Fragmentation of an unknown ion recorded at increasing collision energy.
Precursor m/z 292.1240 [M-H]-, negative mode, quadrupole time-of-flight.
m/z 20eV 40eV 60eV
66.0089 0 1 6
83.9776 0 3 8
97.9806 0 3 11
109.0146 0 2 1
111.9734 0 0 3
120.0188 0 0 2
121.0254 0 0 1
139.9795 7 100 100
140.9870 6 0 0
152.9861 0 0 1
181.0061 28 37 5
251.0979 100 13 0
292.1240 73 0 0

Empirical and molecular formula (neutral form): C13H19N5OS. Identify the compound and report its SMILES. Cc1nn2c(SCC3CCCCCC3)nnc2nc1O.
